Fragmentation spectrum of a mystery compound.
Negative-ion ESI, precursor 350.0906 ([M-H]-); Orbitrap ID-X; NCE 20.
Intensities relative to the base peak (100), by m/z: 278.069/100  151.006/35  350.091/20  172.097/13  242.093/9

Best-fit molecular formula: C16H18ClN3O4
Predicted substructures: carboxylic acid; amide; pyridine; pyrazole; aryl chloride
Please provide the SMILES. O=C(O)CCN(CC1CCCO1)C(=O)c1cnn2cccc(Cl)c12
Name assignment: 3-(1-{4-chloropyrazolo[1,5-a]pyridin-3-yl}-N-[(oxolan-2-yl)methyl]formamido)propanoic acid
